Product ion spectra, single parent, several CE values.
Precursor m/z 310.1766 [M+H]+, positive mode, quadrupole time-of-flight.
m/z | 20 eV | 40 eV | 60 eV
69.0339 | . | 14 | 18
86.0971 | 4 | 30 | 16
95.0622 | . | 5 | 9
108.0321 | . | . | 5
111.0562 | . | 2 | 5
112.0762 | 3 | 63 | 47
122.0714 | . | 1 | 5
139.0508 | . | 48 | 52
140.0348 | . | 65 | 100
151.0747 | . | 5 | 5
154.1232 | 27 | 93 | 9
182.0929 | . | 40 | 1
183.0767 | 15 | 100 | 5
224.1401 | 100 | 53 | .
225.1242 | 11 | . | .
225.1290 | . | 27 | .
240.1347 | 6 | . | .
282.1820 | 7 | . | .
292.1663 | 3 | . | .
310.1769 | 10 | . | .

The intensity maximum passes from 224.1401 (C11H18N3O2+) at low energy to 140.0348 (C6H6NO3+) at high energy.
1. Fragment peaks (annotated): 225.1242 C11H17N2O3+; 224.1401 C11H18N3O2+; 183.0767 C8H11N2O3+; 182.0929 C8H12N3O2+; 154.1232 C9H16NO+; 140.0348 C6H6NO3+; 139.0508 C6H7N2O2+; 112.0762 C6H10NO+
2. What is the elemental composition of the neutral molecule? C15H23N3O4
3. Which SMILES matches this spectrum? CCCN1CCN(C(=O)c2cc(COC)on2)C(C)(C)C1=O
